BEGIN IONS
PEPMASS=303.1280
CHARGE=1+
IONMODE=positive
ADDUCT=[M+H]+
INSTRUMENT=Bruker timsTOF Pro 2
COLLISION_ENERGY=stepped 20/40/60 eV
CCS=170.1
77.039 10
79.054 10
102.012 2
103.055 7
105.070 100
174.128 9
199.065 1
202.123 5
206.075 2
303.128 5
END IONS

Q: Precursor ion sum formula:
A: C15H19N4OS+
Q: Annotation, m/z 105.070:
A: C8H9+
Q: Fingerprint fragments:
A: 77.039 = phenyl
Q: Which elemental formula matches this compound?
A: C15H18N4OS
Q: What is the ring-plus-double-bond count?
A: 9
Q: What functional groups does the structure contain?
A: amide; tertiary amine; benzene ring
Q: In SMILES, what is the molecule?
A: Cc1ccc(CN(CC(=O)Nc2nncs2)C2CC2)cc1
